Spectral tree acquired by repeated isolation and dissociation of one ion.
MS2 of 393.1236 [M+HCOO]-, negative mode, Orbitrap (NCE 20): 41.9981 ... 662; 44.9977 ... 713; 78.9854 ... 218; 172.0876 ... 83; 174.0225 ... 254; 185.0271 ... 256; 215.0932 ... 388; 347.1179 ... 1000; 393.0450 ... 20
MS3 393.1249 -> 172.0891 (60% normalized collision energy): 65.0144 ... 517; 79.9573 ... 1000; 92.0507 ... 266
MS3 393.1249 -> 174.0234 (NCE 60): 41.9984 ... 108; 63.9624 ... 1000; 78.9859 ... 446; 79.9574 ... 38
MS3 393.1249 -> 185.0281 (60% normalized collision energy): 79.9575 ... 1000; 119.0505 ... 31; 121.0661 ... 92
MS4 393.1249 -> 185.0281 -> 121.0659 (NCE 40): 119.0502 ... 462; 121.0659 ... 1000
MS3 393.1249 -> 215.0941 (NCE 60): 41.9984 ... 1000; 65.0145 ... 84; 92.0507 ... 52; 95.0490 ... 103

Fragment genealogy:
C17H21N4O5S- -(C7H11NO5S)-> C10H10N3-
C17H21N4O5S- -(C11H13N3O2)-> C6H8NO3S-
C17H21N4O5S- -(C6H10O4S)-> C11H11N4O-
Q: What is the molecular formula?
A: C16H20N4O3S
Q: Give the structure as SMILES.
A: C1C(C)(NC(=O)Nc2cc(C)n(-c3ccccc3)n2)CCS1(=O)=O
